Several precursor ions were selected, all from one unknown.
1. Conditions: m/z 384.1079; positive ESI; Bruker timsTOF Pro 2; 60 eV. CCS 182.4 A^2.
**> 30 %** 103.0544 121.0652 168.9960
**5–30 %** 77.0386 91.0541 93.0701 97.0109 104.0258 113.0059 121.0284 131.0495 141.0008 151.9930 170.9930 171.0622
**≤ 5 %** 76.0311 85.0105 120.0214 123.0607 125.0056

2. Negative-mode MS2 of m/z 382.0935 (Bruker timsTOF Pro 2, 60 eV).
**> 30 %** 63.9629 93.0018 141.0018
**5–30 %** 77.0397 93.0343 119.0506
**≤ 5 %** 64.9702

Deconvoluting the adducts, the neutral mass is 383.1006 from 384.1079 as [M+H]+; 383.1008 from 382.0935 as [M-H]-.
Question: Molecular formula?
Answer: C18H19F2NO4S
Question: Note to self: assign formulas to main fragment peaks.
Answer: from the [M-H]- precursor, 141.0018 C6H5O2S-, 93.0343 C6H5O-, 93.0018 C2H5O2S-, 77.0397 C6H5-, 63.9629 O2S-
Question: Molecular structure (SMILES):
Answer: CCS(=O)(=O)c1ccccc1C(=O)NC(C)c1cccc(OC(F)F)c1
